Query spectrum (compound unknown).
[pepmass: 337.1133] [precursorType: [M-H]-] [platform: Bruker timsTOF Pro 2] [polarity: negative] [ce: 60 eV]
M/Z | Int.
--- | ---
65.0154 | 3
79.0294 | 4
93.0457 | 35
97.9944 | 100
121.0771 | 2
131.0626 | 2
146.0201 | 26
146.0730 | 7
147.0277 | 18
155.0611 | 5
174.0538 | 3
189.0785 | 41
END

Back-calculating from [M-H]-, 337.1133 + 1.0073 yields a neutral mass of 338.1206 Da.
Of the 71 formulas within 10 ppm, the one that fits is C18H18N4OS (+1.3 ppm, RDBE 12).
Annotated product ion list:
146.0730 C8H8N3-, loss of C10H9NOS
97.9944 C3H2N2S-, loss of C15H15N2O
79.0294 C4H3N2-, loss of C14H14N2OS
Output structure CC(C)c1ncncc1C(=O)Nc1nc(Cc2ccccc2)cs1, formula C18H18N4OS.
